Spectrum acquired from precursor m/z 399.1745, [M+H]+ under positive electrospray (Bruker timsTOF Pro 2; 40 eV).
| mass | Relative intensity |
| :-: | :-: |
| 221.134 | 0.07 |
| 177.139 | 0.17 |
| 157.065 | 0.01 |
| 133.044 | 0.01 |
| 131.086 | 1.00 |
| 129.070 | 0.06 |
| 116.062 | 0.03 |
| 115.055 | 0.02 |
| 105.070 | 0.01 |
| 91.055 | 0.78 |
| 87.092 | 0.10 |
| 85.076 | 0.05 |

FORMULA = C22H26N2O3S
DIAGNOSTIC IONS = 91.055 = benzyl/tropylium
NAME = 2-(2,3-dihydro-1H-inden-5-yl)-1-(4-phenylmethanesulfonylpiperazin-1-yl)ethan-1-one
SMILES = O=C(Cc1ccc2c(c1)CCC2)N1CCN(S(=O)(=O)Cc2ccccc2)CC1
